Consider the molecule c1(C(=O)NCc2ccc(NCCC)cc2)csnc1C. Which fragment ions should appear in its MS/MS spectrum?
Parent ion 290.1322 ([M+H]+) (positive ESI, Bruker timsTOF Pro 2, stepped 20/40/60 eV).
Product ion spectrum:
mz	Int.	assignment
77.039	6	C6H5+
79.055	3	C6H7+
94.066	5	C6H8N+
100.022	3	C4H6NS+
106.066	90	C7H8N+
119.074	4	C8H9N+
121.077	9	C7H9N2+
126.002	26	C5H4NOS+
143.028	34	C5H7N2OS+
148.113	100	C10H14N+
155.028	4	C6H7N2OS+
163.124	9	C10H15N2+
214.098	8
247.078	4	C12H13N3OS+
248.086	6	C12H14N3OS+
290.133	65	C15H20N3OS+
